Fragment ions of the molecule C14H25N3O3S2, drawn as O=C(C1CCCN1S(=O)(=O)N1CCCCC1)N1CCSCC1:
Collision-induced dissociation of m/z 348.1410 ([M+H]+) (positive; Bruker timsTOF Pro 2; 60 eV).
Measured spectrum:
| m/z | rel. int. |
|---|---|
| 167.9952 | 124 |
| 165.9998 | 999 |
| 134.0275 | 98 |
| 130.0329 | 151 |
| 114.0380 | 54 |
| 102.0374 | 588 |
| 87.0266 | 184 |
| 84.0811 | 242 |
| 74.0061 | 45 |
| 73.0109 | 81 |
| 70.0653 | 72 |
| 70.0291 | 76 |
CCS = 174.3
